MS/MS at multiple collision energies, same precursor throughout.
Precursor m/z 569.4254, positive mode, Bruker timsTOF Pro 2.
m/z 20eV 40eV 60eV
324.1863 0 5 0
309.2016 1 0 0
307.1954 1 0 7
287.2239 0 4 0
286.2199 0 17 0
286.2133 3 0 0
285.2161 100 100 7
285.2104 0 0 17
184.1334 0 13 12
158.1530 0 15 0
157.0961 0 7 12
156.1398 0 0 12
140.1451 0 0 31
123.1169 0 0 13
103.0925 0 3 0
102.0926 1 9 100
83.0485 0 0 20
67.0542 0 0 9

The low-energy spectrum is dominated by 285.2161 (C15H29N2O3+), the high-energy spectrum by 102.0926 (C5H12NO+).
Question: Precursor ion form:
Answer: [2M+H]+
Question: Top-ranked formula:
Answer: C15H28N2O3
Question: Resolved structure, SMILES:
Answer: CC(C)(C)C1OCCC1CNC(=O)NCC1CCOC1
